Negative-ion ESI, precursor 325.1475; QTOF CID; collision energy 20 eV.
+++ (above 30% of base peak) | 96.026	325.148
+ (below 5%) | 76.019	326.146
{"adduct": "[M-H]-", "candidate_formulas": "C18H19FN4O (+1.5 ppm), C14H27FO5S (-4.7 ppm), C14H25ClF2N2O2 (-7.6 ppm), C11H24FN4O4P (+8.8 ppm); 41 CHNOPSFCl formulas within 10 ppm", "formula": "C18H19FN4O", "fragments": "96.026 C5H3FN-, 76.019 C5H2N-", "groups": "amide; tertiary amine; benzene ring; pyridine; indole; aryl fluoride", "smiles": "CN(C)CCn1ccc2ccc(NC(=O)c3ccncc3F)cc21"}
